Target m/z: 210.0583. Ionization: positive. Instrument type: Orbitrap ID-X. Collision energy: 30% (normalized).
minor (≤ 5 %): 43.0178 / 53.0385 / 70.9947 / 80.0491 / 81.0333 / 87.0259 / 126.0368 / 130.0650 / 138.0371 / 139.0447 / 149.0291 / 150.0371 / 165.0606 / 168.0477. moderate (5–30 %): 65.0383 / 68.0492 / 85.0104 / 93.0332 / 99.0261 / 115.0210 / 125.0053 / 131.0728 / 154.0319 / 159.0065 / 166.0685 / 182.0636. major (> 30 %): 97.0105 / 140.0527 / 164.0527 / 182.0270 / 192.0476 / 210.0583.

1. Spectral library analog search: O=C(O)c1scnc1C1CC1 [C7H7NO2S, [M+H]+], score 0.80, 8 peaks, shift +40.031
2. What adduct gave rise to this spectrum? [M+H]+
3. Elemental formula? C10H11NO2S
4. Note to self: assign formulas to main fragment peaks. 192.0476 C10H10NOS+, 182.0270 C8H8NO2S+, 164.0527 C9H10NS+, 154.0319 C7H8NOS+, 140.0527 C7H10NS+
5. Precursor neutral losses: H2O (water) to 192.0476, C2H4 (ethylene) to 182.0270, CH2O2 (formic acid (or H2O + CO)) to 164.0527
6. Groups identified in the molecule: carboxylic acid, thiazole
7. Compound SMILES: O=C(O)c1sc(C2CC2)nc1C1CC1
8. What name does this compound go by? dicyclopropyl-1,3-thiazole-5-carboxylic acid
